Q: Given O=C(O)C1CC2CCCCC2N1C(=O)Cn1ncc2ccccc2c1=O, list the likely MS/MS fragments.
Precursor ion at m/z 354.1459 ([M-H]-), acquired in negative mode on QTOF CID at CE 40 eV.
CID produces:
168.103 (999, C9H14NO2-), 145.040 (149, C8H5N2O-), 132.045 (96)
Ion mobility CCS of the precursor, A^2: 193.3
